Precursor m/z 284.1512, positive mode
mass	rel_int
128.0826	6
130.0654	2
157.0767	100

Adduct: [M+H]+
Formula: C15H17N5O
Precursor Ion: C15H18N5O+
Rdbe: 10
Smiles: CC(C)c1nnc(NCc2c[nH]nc2-c2ccccc2)o1
Instrument: Bruker timsTOF Pro 2
Collision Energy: 20 eV
Ccs: 165.2
